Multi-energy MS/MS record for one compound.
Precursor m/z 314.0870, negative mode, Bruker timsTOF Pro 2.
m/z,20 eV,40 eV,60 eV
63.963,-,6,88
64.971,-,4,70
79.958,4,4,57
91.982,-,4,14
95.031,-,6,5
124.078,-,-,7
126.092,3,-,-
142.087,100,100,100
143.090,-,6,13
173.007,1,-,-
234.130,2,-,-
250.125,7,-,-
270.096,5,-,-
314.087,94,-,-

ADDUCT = [M-H]-
FRAGMENTS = 142.087 C7H12NO2-, 91.982 CH2NO2S-, 79.958 O3S-, 64.971 HO2S-, 63.963 O2S-
FORMULA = C14H18FNO4S
SMILES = O=C(O)CC1CCCN(S(=O)(=O)Cc2ccc(F)cc2)C1
NAME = 2-[(3R)-1-[(4-fluorophenyl)methanesulfonyl]piperidin-3-yl]acetic acid
